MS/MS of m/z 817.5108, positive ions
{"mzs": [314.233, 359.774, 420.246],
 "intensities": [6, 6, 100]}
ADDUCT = [2M+Na]+
FORMULA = C21H31N7O
GROUPS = amide; pyrrolidine
SMILES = CC1(C(=O)NCC23CCCC2CN(c2ccc4nnnn4n2)C3)CCCCCC1
INSTRUMENT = Bruker timsTOF Pro 2
COLLISION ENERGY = 20 eV
CCS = 225.4
